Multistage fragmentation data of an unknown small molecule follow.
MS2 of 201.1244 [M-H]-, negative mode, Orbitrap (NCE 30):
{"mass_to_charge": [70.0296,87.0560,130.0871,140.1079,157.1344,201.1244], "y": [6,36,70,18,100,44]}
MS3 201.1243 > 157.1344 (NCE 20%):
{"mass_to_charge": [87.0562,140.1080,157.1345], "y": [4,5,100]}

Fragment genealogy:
C9H17N2O3- -(CO2)-> C8H17N2O-
Top-ranked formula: C9H18N2O3
To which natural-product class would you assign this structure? Amino acids and Peptides; Small peptides; Dipeptides
Any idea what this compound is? l-alanyl-l-leucine
SMILES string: C(CC(C)C)(NC(=O)C(C)N)C(=O)O
